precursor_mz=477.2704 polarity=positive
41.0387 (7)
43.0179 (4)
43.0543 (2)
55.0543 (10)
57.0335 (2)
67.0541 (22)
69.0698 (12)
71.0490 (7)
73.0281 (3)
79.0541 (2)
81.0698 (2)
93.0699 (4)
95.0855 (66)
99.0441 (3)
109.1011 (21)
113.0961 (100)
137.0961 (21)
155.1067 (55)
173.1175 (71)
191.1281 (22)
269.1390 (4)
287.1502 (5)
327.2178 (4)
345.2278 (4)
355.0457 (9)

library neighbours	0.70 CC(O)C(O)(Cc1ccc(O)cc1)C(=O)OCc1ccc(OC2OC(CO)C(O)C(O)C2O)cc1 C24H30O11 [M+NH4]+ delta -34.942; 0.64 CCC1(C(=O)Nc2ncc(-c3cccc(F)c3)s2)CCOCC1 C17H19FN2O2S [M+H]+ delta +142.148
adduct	[M+H-H2O]+
neutral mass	494.2727
formula	C23H42O11
precursor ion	C23H41O10+
smiles	CCC(C)C(CC(O)CC(=O)O)OC(=O)CC(O)CC(OC1OC(CO)C(O)C1O)C(C)CC
instrument	Orbitrap ID-X, MSn scans merged into one pseudo-MS2
collision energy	stepped or merged NCE 15/20/40/60
